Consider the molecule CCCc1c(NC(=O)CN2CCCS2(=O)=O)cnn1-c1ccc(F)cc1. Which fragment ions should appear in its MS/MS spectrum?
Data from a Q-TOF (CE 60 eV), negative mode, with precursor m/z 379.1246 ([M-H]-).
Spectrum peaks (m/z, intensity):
91.981 (100), 150.067 (79)
90.986 (67), 63.962 (49)
148.045 (48), 244.090 (46)
120.012 (42), 98.007 (30)
64.971 (25), 159.034 (15)
176.090 (15), 161.053 (14)
224.080 (13), 148.053 (12)
175.034 (12), 160.056 (9)
Ion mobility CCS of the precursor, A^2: 192.4
